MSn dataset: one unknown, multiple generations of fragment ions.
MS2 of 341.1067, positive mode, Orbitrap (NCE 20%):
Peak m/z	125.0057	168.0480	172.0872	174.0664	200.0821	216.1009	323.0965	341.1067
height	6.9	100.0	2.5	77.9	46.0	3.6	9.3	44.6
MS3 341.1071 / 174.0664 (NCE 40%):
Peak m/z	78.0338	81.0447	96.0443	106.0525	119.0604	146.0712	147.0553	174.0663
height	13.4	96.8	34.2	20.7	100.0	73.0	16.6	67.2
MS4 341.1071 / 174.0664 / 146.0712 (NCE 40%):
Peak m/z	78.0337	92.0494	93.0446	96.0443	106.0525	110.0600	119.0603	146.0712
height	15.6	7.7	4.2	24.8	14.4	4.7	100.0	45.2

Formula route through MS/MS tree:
C17H17N4O2S+, minus C8H9NOS gives C9H8N3O+, minus CO gives C8H8N3+
Adduct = [M+H]+
Formula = C17H16N4O2S
Smiles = Cc1csc(C(=O)NCCn2ccn3nc(-c4ccco4)cc23)c1
